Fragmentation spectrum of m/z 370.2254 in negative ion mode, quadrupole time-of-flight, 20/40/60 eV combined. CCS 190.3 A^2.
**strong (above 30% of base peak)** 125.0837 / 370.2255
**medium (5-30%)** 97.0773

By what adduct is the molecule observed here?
[M-H]-
Formulas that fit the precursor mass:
C20H29N5O2 (+1.5 ppm), C18H34N3O3P (-3.0 ppm), C18H28F3N5 (+8.1 ppm), C20H34FNO2S (+8.7 ppm), C17H30F5N3 (-8.9 ppm); 30 CHNOPSFCl formulas within 10 ppm
Elemental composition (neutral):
C20H29N5O2
Main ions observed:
125.0837 C5H9N4-
Substructures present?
amide; methoxy; benzene ring
SMILES:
COc1ccc(C2(NC(=O)C(C)n3nnnc3C(C)(C)C)CCCC2)cc1
